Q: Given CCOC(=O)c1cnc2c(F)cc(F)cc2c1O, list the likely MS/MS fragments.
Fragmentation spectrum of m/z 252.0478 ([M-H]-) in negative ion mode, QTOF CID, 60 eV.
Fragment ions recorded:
- Large: 111.011 / 131.017 [C8H2FN-] / 132.025 [C8H3FN-] / 151.023 / 160.020 [C9H3FNO-] / 180.026 [C9H4F2NO-]
- Medium: 65.998 / 93.014 / 98.003 / 118.009 / 138.016 / 140.014 [C9H2NO-]
- Small: 73.008 / 84.000 / 85.008 / 89.998 / 110.004 / 130.010 [C8HFN-]
CCS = 149.7
